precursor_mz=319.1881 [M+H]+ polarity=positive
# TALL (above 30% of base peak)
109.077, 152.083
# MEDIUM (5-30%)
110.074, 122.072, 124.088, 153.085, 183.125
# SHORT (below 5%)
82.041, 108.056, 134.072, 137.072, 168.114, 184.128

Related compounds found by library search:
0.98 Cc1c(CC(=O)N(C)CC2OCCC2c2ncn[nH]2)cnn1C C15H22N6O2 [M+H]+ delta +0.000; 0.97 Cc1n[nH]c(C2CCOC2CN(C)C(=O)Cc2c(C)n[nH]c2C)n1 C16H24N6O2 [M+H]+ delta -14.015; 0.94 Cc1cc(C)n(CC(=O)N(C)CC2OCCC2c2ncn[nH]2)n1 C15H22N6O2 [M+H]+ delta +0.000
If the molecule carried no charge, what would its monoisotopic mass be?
318.1804
Formula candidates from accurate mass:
C15H22N6O2 (+1.3 ppm), C13H27N4O3P (-3.9 ppm), C15H24F6 (+8.2 ppm); 24 CHNOPSFCl formulas within 10 ppm
Chemical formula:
C15H22N6O2
The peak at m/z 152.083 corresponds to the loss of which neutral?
C8H13N3O
Functional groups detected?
amide, pyrazole
Which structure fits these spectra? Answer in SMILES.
Cc1n[nH]c(C)c1CC(=O)N(C)CC1OCCC1c1ncn[nH]1
Which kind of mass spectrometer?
Bruker timsTOF Pro 2
Energy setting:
40 eV
Collision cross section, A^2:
175.3
